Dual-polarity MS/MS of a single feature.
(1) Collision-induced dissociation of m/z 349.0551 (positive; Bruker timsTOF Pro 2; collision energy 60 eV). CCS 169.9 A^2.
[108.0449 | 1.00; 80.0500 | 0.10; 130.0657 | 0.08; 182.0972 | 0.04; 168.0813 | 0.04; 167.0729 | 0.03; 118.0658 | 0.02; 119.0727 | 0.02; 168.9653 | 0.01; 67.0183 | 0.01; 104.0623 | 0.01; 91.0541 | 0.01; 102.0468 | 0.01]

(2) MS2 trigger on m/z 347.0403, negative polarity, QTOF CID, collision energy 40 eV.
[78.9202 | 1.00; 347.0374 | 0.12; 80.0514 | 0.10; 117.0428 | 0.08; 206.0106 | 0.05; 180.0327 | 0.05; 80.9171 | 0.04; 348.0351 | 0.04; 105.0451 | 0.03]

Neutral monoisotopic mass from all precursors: 348.0478 from 349.0551 as [M+H]+, 348.0476 from 347.0403 as [M-H]-.
formula	C16H17BrN2O2
fragments	from the [M+H]+ precursor, 130.0657 C9H8N+; 108.0449 C6H6NO+; 80.0500 C5H6N+
smiles	Cc1[nH]ccc1C(=O)N1CCOC(c2ccccc2Br)C1
name	2-(2-bromophenyl)-4-(2-methyl-1H-pyrrole-3-carbonyl)morpholine
